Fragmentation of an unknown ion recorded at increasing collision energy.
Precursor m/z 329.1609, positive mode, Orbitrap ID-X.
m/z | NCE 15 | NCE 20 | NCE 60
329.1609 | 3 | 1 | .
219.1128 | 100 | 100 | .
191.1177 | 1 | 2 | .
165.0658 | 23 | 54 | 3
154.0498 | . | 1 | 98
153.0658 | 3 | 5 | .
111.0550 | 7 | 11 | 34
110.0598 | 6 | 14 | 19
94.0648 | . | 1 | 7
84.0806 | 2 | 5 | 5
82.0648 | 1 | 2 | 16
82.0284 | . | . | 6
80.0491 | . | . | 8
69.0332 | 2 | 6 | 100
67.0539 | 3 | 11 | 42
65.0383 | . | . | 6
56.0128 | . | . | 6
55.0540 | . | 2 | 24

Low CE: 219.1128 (C12H15N2O2+) most intense. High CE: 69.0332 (C4H5O+) most intense.
{"adduct": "[M+H]+", "fragments": "219.1128 C12H15N2O2+, 165.0658 C8H9N2O2+, 111.0550 C5H7N2O+, 110.0598 C6H8NO+, 82.0648 C5H8N+, 69.0332 C4H5O+, 67.0539 C5H7+, 55.0540 C4H7+", "formula": "C17H20N4O3", "smiles": "C1CN(C(=O)c2cc(C3CC3)on2)CCC1Oc1ccc(C)nn1"}
